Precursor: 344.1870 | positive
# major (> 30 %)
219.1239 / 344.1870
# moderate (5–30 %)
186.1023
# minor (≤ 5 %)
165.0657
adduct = [M+H]+
candidate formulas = C15H28F3NO2S (+1.3 ppm), C18H22FN5O (-3.2 ppm), C12H30ClN5O2S (-3.4 ppm), C18H27F2NOS (+4.6 ppm); 18 CHNOPSFCl formulas within 5 ppm
formula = C18H22FN5O
fragments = 219.1239 C11H15N4O+
smiles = Cc1ccc(NC(=O)Nc2c(C)nc(N3CCCC3)nc2C)cc1F
instrument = Orbitrap ID-X
collision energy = NCE 20%
